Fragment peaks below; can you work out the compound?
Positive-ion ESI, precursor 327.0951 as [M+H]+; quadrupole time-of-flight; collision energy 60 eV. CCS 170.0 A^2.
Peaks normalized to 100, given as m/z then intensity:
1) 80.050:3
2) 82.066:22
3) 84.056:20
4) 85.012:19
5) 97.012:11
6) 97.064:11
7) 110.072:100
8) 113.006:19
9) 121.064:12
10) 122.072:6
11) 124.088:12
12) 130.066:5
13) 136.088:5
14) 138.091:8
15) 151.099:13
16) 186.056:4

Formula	C13H18N4O2S2
Smiles	Cc1nc(C2CCN(S(=O)(=O)c3ccc(C)s3)CC2)n[nH]1
Name	4-(5-methyl-1H-1,2,4-triazol-3-yl)-1-[(5-methylthiophen-2-yl)sulfonyl]piperidine
